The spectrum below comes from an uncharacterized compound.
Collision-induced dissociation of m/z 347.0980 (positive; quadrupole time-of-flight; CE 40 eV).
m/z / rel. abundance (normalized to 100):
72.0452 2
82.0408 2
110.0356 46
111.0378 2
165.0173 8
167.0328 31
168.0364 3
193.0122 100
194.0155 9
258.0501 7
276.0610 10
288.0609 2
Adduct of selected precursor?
[M+H]+
Peak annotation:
276.0610 C13H11FN3OS+, 258.0501 C13H9FN3S+, 193.0122 C10H6FOS+, 167.0328 C9H8FS+, 165.0173 C9H6FS+
What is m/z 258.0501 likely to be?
C13H9FN3S+
Molecular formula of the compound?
C16H15FN4O2S
Double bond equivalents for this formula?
11
2D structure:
Cc1c(C(=O)Nc2ccn(CCC(N)=O)n2)sc2cc(F)ccc12
Compound:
N-[1-(2-carbamoylethyl)-1H-pyrazol-3-yl]-6-fluoro-3-methyl-1-benzothiophene-2-carboxamide
